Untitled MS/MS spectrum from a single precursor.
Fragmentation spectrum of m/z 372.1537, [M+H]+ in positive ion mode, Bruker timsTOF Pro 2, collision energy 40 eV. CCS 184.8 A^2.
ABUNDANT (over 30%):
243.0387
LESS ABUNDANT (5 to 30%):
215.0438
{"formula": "C17H20F3N3O3", "smiles": "O=C(c1ccc2c(c1)[nH]c(=O)n2CC(F)(F)F)N(CC)CC1CCOC1"}
